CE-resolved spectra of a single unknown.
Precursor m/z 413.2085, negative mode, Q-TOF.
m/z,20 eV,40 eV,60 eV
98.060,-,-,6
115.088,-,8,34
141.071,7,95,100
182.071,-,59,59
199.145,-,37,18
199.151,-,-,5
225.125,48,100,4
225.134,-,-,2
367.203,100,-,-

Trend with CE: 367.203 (C22H27N2O3-) dominant early, 141.071 (C11H9-) dominant late.
Which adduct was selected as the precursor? [M+HCOO]-. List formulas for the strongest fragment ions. 367.203 C22H27N2O3-; 225.125 C11H17N2O3-; 199.145 C10H19N2O2-; 182.071 C8H10N2O3-; 141.071 C11H9-; 115.088 C5H11N2O-. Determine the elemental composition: C22H28N2O3. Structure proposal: CC(C)C(NC(=O)Cc1cccc2ccccc12)C(=O)NCC1CCCO1.
